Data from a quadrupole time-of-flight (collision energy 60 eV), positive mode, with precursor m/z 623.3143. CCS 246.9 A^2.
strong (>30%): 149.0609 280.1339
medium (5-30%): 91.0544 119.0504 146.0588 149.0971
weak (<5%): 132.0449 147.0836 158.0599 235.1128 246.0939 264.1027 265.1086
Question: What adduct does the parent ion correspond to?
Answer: [2M+H]+
Question: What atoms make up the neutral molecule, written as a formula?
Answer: C19H21NO3
Question: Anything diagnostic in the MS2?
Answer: 91.0544 = benzyl/tropylium
Question: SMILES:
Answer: c1ccc(COC)c(C(=O)N2CCc3cccc(OC)c3C2)c1
Question: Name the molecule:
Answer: 8-methoxy-2-[2-(methoxymethyl)benzoyl]-1,2,3,4-tetrahydroisoquinoline
